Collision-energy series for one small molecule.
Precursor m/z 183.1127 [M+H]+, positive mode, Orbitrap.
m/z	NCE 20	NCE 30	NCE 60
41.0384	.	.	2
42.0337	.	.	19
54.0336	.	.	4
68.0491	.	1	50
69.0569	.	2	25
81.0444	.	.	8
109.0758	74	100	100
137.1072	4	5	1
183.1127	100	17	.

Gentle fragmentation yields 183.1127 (C9H15N2O2+) as the main ion, while stronger fragmentation makes 109.0758 (C6H9N2+) the main ion.
1. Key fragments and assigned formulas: 109.0758 C6H9N2+
2. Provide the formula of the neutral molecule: C9H14N2O2
3. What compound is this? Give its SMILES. Cc1n[nH]c(C)c1CC(C)C(=O)O
